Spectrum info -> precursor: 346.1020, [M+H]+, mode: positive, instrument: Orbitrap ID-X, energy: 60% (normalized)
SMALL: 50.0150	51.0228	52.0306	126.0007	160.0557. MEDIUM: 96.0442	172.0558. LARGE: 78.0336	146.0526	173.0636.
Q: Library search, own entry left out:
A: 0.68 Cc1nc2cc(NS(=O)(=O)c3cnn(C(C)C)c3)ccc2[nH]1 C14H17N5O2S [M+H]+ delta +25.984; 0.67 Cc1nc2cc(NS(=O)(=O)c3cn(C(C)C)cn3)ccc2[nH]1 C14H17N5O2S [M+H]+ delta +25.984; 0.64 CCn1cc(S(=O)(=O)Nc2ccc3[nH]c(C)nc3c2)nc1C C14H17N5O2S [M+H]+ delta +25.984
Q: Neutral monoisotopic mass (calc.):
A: 345.0947
Q: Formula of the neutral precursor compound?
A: C17H16FN3O2S
Q: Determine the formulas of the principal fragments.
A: 172.0558 C11H7FN+; 160.0557 C10H7FN+; 78.0336 C5H4N+
Q: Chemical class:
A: Substituted pyrroles
Q: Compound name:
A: Vonoprazan
Q: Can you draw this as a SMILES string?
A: CNCc1cc(-c2ccccc2F)n(S(=O)(=O)c2cccnc2)c1
